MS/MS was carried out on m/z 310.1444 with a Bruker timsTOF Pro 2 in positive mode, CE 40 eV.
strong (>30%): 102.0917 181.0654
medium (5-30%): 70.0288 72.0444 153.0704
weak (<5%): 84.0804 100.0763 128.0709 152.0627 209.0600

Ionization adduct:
[M+H]+
Possible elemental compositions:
C19H19NO3 (+2.0 ppm), C17H21F2NS (+2.7 ppm), C14H20ClN5O (+4.8 ppm), C17H16FN5 (-6.0 ppm), C14H19F4NO2 (+6.2 ppm); 32 CHNOPSFCl formulas within 10 ppm
What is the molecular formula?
C19H19NO3
Top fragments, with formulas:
181.0654 C13H9O+, 153.0704 C12H9+, 102.0917 C5H12NO+
What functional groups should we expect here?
amide; benzene ring; morpholine; furan
In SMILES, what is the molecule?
CC1COCCN1C(=O)Cc1coc2ccc3ccccc3c12
